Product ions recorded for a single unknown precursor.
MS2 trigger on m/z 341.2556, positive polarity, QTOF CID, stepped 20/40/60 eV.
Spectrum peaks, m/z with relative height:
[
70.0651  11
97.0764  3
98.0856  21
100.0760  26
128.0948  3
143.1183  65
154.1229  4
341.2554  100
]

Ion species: [M+H]+. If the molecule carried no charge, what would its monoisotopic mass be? 340.2474. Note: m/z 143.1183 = C7H15N2O+. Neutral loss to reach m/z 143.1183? C10H18N2O2. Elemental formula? C17H32N4O3. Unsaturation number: 4. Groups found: amide, lactam, alcohol, tertiary amine, piperazine. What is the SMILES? O=C(CN1CCN(CCO)CC1)NCCCN1CCCCCC1=O.
